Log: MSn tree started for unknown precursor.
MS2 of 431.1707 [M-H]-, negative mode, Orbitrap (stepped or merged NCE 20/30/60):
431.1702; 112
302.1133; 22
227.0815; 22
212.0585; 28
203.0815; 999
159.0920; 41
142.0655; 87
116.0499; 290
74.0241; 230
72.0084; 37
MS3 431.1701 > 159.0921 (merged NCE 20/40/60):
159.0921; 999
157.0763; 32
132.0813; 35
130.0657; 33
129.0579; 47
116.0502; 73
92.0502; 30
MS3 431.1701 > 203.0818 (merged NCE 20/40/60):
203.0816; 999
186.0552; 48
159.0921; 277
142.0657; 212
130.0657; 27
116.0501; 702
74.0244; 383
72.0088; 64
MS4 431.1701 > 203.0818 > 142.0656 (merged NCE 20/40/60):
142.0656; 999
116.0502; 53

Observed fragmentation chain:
C24H23N4O4- -(C14H12N2O4)-> C10H11N2-
C24H23N4O4- -(C13H12N2O2)-> C11H11N2O2- -(CH3NO2)-> C10H8N-
Proposed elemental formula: C24H24N4O4
Assign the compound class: Carboxylic acids and derivatives
Name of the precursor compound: (2S)-3-(1H-Indol-3-YL)-2-((2-(3-(4-methoxyphenyl)-5-methyl-1H-pyrazol-4-YL)acetyl)amino)propanoic acid
Molecular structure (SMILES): COc1ccc(-c2n[nH]c(C)c2CC(=O)NC(Cc2c[nH]c3ccccc23)C(=O)O)cc1
